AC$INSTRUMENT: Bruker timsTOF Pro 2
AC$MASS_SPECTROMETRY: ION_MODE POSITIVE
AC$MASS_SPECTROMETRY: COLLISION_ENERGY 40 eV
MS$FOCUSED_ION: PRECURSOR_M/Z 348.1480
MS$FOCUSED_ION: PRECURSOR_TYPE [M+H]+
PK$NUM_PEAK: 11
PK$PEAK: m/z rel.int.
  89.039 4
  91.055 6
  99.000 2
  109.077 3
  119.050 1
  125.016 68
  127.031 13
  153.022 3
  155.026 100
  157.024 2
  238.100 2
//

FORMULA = C18H22ClN3O2
SMILES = COc1ccc(Cl)cc1CNC1(c2noc(C3CC3)n2)CCCC1
